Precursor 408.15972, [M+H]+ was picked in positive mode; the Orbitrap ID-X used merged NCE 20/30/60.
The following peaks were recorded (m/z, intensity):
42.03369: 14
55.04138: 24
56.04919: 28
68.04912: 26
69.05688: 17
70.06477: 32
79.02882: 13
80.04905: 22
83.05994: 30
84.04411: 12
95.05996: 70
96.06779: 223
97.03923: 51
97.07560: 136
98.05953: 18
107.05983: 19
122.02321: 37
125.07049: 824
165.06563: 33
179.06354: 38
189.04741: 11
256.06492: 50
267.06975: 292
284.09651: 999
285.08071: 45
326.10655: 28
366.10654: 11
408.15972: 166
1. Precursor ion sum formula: C20H22N7OS+
2. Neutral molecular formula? C20H21N7OS
3. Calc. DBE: 14
4. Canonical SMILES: Cn1cc(C(CO)Nc2nc(-c3cnccn3)nc3sc4c(c23)CCCC4)cn1
